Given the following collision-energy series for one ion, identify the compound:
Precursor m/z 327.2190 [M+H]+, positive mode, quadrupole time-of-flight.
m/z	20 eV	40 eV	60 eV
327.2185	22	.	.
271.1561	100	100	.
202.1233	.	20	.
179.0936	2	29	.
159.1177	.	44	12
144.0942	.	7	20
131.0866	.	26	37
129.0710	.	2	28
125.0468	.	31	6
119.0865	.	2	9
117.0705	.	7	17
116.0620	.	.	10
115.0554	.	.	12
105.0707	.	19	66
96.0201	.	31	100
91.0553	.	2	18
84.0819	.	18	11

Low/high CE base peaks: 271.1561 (C15H19N4O+) / 96.0201 (C3H2N3O+).
Formula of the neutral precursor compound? C19H26N4O. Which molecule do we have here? 1-(1-tert-butyl-1H-1,2,4-triazole-3-carbonyl)-4-(2-methylphenyl)piperidine. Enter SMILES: C(=O)(c1ncn(C(C)(C)C)n1)N1CCC(c2ccccc2C)CC1.
